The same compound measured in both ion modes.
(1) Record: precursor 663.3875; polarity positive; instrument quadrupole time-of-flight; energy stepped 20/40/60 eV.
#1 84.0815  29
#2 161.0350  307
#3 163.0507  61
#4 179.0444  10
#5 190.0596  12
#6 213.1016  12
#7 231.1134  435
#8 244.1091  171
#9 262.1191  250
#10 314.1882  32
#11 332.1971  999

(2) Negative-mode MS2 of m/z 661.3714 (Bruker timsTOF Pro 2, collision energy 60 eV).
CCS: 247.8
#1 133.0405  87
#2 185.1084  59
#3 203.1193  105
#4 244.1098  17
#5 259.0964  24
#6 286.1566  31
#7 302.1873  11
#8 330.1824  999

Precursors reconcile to 331.1901 from 663.3875 as [2M+H]+, 331.1893 from 661.3714 as [2M-H]-.
{"formula": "C18H25N3O3", "fragments": "from the [2M+H]+ precursor, 332.1971 C18H26N3O3+, 262.1191 C13H16N3O3+, 244.1091 C13H14N3O2+, 231.1134 C13H15N2O2+, 161.0350 C8H5N2O2+", "smiles": "C(=O)(NCC1CC(O)C1)c1cccc2[nH]c(=O)n(CC(C)(C)C)c12"}
